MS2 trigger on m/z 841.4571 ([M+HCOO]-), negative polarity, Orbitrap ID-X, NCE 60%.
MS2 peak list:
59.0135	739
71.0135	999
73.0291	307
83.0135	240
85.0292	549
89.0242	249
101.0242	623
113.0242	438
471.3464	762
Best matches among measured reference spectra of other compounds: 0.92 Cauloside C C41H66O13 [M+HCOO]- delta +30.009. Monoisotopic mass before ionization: 796.4609. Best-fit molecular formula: C42H68O14. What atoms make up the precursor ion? C43H69O16-. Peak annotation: 471.3464 C30H47O4-; 71.0135 C3H3O2-; 59.0135 C2H3O2-. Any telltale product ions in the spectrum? 113.0242 = hexuronic-acid or hexose ring fragment, 59.0135 = acetate or sugar cross-ring ion. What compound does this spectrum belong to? (3beta,5xi,9xi)-3-{[2-O-(beta-D-Glucopyranosyl)-beta-D-glucopyranosyl]oxy}-23-hydroxyolean-12-en-28-oic acid. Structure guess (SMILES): CC1(C)CCC2(C(=O)O)CCC3(C)C(=CCC4C5(C)CCC(OC6OC(CO)C(O)C(O)C6OC6OC(CO)C(O)C(O)C6O)C(C)(CO)C5CCC43C)C2C1. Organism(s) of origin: Hedera taurica, Hedera helix, Hedera colchica.
